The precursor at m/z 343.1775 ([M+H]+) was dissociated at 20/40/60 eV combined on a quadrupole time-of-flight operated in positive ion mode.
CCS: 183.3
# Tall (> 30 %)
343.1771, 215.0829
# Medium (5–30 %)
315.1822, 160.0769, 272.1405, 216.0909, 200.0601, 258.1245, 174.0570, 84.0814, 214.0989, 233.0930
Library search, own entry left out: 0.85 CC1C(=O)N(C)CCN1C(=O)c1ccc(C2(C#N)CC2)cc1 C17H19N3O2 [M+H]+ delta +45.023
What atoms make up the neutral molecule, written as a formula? C18H22N4O3
Major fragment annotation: 315.1822 C17H23N4O2+; 272.1405 C15H18N3O2+; 258.1245 C14H16N3O2+; 216.0909 C12H12N2O2+; 215.0829 C12H11N2O2+; 214.0989 C12H12N3O+; 84.0814 C5H10N+
How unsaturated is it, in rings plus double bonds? 10
SMILES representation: COc1cccc(-c2nc(C(=O)N3CCCNC(=O)C3C)c(C)[nH]2)c1
